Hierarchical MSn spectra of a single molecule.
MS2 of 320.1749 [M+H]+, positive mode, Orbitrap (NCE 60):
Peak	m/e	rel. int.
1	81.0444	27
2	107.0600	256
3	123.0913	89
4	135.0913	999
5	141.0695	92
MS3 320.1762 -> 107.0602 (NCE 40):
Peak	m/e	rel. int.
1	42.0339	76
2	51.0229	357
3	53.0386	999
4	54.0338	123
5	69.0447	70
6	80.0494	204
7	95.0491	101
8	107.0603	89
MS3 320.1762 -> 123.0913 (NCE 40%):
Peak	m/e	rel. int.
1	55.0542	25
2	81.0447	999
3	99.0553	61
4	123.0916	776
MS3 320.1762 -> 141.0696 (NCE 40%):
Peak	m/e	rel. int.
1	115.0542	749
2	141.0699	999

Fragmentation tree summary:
C20H22N3O+ -(C14H15NO)-> C6H7N2+
C20H22N3O+ -(C13H11NO)-> C7H11N2+
C20H22N3O+ -(C9H13N3O)-> C11H9+
FORMULA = C20H21N3O
SMILES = O=C(Cc1cccc2ccccc12)NCc1cnn2c1CCCC2
